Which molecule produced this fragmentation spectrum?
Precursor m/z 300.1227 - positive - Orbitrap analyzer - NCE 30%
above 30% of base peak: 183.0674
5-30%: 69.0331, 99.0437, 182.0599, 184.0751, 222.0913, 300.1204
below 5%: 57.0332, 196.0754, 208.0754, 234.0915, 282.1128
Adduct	[M+H]+
Fragments	222.0913 C15H12NO+; 184.0751 C12H10NO+; 183.0674 C12H9NO+; 99.0437 C5H7O2+; 69.0331 C4H5O+
Formula	C17H17NO4
Rdbe	10
Smiles	OC1COCC(N2c3ccccc3Oc3ccccc32)C1O
